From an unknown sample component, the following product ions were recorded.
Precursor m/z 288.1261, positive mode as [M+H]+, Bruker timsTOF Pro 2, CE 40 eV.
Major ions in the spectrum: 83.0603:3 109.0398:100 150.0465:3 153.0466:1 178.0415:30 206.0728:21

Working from [M+H]+: M = 288.1261 - 1.0073 = 287.1188 Da.
formula_candidates=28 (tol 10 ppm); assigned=C14H14FN5O; error=+2.0 ppm; rdbe=10
Main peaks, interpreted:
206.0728 C10H9FN3O+, loss of C4H6N2
178.0415 C8H5FN3O+, loss of C6H10N2
109.0398 C5H5N2O+, loss of C9H10FN3
83.0603 C4H7N2+, loss of C10H8FN3O
It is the C14H14FN5O compound drawn as n1(C)nccc1C(=O)Nc1nc2cc(F)ccc2n1CC.
